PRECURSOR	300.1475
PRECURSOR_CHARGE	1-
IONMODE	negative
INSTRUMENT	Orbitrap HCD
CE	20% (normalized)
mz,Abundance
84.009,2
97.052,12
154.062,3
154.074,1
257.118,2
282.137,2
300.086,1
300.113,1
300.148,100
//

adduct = [M-H]-
neutral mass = 301.1539
candidate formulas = C12H20FN5O3 (-0.8 ppm), C7H21ClFN9O (+2.0 ppm), C15H19N5O2 (+3.0 ppm), C11H24FNO7 (+3.6 ppm), C9H21F2N5O4 (-4.6 ppm); 10 CHNOPSFCl formulas within 5 ppm
formula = C15H19N5O2
fragments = 97.052 C3H5N4-
groups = alcohol, urea, benzene ring, pyrrolidine
smiles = Cn1nncc1NC(=O)N1CC(O)C(Cc2ccccc2)C1
